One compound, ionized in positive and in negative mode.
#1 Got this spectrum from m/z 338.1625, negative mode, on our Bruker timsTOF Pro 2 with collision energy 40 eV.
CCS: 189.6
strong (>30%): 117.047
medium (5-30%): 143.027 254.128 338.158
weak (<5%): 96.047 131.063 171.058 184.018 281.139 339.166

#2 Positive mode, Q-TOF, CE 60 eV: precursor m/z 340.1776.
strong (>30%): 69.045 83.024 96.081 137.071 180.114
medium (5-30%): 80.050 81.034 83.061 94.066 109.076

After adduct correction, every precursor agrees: 339.1698 from 338.1625 as [M-H]-, 339.1703 from 340.1776 as [M+H]+.
FORMULA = C18H21N5O2
FRAGMENTS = from the [M-H]- precursor, 171.058 C10H7N2O-; 143.027 C8H3N2O-; 131.063 C8H7N2-; 117.047 C7H5N2-
SMILES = Cc1noc(C2CCN(CCC(=O)Nc3ccccc3C#N)CC2)n1
